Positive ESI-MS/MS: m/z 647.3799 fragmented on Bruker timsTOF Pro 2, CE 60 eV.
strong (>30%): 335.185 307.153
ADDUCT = [2M+Na]+
FORMULA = C18H24N4O
FRAGMENTS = 335.185 C18H24N4NaO+, 307.153 C16H20N4NaO+
SMILES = CCn1cnnc1CNC(=O)C1(c2cc(C)cc(C)c2)CCC1
NAME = 1-(3,5-dimethylphenyl)-N-[(4-ethyl-4H-1,2,4-triazol-3-yl)methyl]cyclobutane-1-carboxamide
